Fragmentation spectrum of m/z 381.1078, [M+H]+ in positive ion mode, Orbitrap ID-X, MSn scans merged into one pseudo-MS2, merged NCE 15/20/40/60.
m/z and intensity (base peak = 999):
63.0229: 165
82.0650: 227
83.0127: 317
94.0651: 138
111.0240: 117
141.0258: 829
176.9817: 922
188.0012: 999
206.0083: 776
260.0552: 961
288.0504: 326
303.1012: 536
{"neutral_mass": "380.1006", "formula": "C18H18F2N2O3S", "smiles": "O=C(Nc1ccccc1)C1CCN(S(=O)(=O)c2cccc(F)c2F)CC1"}
